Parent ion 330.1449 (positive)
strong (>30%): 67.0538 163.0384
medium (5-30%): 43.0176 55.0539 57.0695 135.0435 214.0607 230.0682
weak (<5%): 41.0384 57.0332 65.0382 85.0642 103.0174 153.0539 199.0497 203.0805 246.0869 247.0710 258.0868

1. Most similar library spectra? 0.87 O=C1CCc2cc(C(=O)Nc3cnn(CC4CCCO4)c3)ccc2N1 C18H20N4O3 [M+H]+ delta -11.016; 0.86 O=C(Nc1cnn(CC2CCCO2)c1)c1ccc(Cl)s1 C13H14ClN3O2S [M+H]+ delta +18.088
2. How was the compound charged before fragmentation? [M+H]+
3. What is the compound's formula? C17H19N3O4
4. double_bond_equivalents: 10
5. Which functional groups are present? ester; amide; methoxy; benzene ring; pyrazole
6. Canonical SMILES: C(=O)(OC)c1ccc(C(=O)Nc2cnn(C3CCOCC3)c2)cc1
7. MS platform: Orbitrap ID-X
8. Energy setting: NCE 60
